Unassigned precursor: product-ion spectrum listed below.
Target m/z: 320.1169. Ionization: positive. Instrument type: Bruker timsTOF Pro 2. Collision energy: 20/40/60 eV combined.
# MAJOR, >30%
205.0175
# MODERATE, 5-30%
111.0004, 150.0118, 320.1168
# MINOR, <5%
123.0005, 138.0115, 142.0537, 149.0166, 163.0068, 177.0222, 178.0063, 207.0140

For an [M+H]+ ion, the uncharged species has mass 320.1169 - 1.0073 = 319.1096 Da.
55 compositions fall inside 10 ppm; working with C16H18ClN3O2 (+2.7 ppm; RDBE 9).
Given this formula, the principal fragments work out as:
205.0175 C10H6ClN2O+, loss of C6H13NO
111.0004 C6H4Cl+, loss of C10H15N3O2
Cleaved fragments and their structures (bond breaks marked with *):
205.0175 *C(=O)c1cnn(-c2cccc(Cl)c2)c1
111.0004 *c1cccc(Cl)c1
Taken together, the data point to n1cc(C(=O)N2CCOCCC2C)cn1-c1cccc(Cl)c1 (C16H18ClN3O2).
